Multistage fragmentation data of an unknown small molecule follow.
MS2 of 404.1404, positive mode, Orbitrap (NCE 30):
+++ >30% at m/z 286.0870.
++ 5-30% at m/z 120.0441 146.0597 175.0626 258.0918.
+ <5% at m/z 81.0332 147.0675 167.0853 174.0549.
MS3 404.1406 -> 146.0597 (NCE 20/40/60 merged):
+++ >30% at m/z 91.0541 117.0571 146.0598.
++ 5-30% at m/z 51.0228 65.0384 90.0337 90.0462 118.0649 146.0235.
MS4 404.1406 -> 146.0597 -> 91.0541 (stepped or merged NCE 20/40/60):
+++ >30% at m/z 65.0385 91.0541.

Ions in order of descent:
C23H19FN3O3+ -(C14H11FN2O2)-> C9H8NO+ -(C2HNO)-> C7H7+
1. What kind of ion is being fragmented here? [M+H]+
2. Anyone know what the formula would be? C23H18FN3O3
3. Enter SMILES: c1ccccc1-c1noc(-c2ccc(NC(=O)C(C)Oc3ccccc3F)cc2)n1
